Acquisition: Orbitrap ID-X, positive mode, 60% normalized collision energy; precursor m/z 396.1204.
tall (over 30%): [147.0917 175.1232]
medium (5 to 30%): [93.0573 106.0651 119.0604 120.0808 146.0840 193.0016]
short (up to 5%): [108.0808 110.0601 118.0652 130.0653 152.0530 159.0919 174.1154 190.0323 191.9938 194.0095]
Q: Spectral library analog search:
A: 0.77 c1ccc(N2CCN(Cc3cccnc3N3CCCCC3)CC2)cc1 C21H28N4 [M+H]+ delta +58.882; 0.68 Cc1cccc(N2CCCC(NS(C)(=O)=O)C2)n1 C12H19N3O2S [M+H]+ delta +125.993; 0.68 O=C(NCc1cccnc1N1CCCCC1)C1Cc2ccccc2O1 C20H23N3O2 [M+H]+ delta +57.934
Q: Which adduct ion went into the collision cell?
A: [M]+
Q: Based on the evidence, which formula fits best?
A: C21H22N3OS2+
Q: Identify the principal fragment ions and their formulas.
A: 106.0651 C7H8N+, 93.0573 C6H7N+
Q: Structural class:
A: Organoheterocyclic compounds / Benzothiazoles
Q: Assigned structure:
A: CCn1c(=Cc2cccc[n+]2CC)sc(=C2Sc3ccccc3N2C)c1=O
Q: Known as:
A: 2-[[3-Ethyl-4-oxo-5-[3-methylbenzothiazole-2(3H)-ylidene]thiazolidine]-2-ylidenemethyl]-1-ethylpyridinium
